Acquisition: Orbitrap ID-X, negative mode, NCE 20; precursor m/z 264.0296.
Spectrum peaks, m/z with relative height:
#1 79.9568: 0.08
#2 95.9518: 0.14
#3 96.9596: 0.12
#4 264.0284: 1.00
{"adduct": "[M-H]-", "neutral_mass": "265.0369", "candidate_formulas": "C7H11N3O6S (+0.1 ppm), C5H13F2N3O3S2 (+0.9 ppm), C10H7F4NO3 (+2.5 ppm), C7H12Cl2F3N3 (+3.2 ppm), C6H6F3N7S (+4.3 ppm); 18 CHNOPSFCl formulas within 5 ppm", "formula": "C7H11N3O6S", "class": "Carboxylic acids and derivatives / Amino acids, peptides, and analogues", "smiles": "C(N)(=O)C1CCC2CN1C(=O)N2OS(=O)(=O)O", "name": "Avibactam"}
